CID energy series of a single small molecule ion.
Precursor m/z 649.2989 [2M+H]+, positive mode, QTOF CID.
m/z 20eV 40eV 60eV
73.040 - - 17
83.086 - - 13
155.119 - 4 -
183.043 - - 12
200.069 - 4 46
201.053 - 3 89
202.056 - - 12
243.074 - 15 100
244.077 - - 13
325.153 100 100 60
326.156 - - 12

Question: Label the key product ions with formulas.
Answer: 243.074 C11H10F3N2O+, 200.069 C10H9F3N+, 83.086 C6H11+, 73.040 C2H5N2O+
Question: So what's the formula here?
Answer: C17H19F3N2O
Question: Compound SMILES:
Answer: O=C(NCC#Cc1cccc(C(F)(F)F)c1)NC1CCCCC1
